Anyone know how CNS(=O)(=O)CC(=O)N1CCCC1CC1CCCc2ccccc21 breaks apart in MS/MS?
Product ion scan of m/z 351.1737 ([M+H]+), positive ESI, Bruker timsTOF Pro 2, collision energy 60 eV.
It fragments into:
70.066=13 [C4H8N+]
84.082=11 [C5H10N+]
91.055=84 [C7H7+]
96.081=10 [C6H10N+]
112.076=5 [C6H10NO+]
115.055=20 [C9H7+]
116.062=18 [C9H8+]
117.070=20 [C9H9+]
127.055=6 [C10H7+]
128.063=23 [C10H8+]
129.070=33 [C10H9+]
131.086=100 [C10H11+]
141.071=11 [C11H9+]
143.086=9 [C11H11+]
155.086=7 [C12H11+]
157.102=4 [C12H13+]
